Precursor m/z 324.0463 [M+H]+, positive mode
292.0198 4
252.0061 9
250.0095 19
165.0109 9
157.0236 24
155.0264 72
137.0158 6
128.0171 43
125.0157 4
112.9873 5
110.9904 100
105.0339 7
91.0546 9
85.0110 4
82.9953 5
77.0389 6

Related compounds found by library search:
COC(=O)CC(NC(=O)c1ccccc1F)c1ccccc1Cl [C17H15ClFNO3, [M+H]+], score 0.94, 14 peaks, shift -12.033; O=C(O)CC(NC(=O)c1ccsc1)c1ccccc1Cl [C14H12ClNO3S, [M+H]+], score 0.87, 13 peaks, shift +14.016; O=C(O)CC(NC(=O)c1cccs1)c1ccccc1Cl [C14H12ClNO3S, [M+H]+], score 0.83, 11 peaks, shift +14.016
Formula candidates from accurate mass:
C8H14ClN7OS2 (+0.1 ppm), C10H11F2N3O5S (+0.9 ppm), C15H14ClNO3S (+2.3 ppm), C12H13Cl2F2N3O (-4.2 ppm), C12H12ClF2NO5 (+5.6 ppm); 89 CHNOPSFCl formulas within 10 ppm
Which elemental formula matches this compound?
C15H14ClNO3S
Are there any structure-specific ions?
125.0157 = chlorobenzyl, 91.0546 = benzyl/tropylium, 77.0389 = phenyl
Can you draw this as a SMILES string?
COC(=O)CC(NC(=O)c1cccs1)c1ccccc1Cl
What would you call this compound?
methyl 3-(2-chlorophenyl)-3-[(thiophen-2-yl)formamido]propanoate
Instrument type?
Bruker timsTOF Pro 2
Collision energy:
stepped 20/40/60 eV
CCS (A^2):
168.3
